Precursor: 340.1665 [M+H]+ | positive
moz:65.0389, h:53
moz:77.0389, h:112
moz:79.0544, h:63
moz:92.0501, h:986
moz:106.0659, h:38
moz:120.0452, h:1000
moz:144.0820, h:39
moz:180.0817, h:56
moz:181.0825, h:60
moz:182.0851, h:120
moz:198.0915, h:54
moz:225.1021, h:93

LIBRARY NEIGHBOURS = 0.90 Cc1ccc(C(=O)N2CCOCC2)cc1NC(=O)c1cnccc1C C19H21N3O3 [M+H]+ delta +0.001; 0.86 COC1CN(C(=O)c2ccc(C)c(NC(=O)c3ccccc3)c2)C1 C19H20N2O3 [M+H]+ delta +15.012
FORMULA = C19H21N3O3
PRECURSOR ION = C19H22N3O3+
SMILES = Cc1cncc(C(=O)Nc2cc(C(=O)N3CCOCC3)ccc2C)c1
NAME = 5-methyl-N-[2-methyl-5-(morpholine-4-carbonyl)phenyl]pyridine-3-carboxamide
INSTRUMENT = Bruker timsTOF Pro 2
COLLISION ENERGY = 60 eV
CCS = 183.2
